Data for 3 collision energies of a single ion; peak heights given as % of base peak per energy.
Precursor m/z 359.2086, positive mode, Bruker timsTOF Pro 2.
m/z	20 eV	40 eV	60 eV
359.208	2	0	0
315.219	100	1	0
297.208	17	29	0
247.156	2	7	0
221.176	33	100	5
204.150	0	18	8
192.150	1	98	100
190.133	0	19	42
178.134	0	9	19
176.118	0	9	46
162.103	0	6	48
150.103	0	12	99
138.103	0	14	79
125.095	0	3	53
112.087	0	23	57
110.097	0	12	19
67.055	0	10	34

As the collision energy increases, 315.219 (C18H27N4O+) gives way to 192.150 (C11H18N3+) as the dominant ion.
ADDUCT	[M+H]+
FRAGMENTS	315.219 C18H27N4O+; 297.208 C18H25N4+; 221.176 C12H21N4+; 204.150 C12H18N3+; 192.150 C11H18N3+; 190.133 C11H16N3+; 178.134 C10H16N3+; 176.118 C10H14N3+
FORMULA	C19H26N4O3
SMILES	CC(C)c1n[nH]c(C2CN(C(=O)C3(C(=O)O)CC=CC3)CC2C2CC2)n1
